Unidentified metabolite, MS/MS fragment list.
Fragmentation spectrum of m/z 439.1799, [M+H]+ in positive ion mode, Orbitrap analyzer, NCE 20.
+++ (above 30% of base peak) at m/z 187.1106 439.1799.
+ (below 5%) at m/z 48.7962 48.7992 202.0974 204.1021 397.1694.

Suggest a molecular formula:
C23H26N4O3S
SMILES:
CC(=O)N1CCc2ccc(S(=O)(=O)Nc3cc(-c4cc(C)cc(C)c4)[nH]n3)cc2CC1
